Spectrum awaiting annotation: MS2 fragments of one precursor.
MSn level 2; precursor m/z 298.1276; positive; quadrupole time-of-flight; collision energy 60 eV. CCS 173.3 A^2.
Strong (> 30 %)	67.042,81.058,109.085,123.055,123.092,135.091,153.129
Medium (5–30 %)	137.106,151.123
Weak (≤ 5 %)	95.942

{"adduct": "[M+Na]+", "formula": "C13H17N5O2", "smiles": "Cc1cn(C)nc1C(=O)N(C)Cc1noc(C2CC2)n1"}
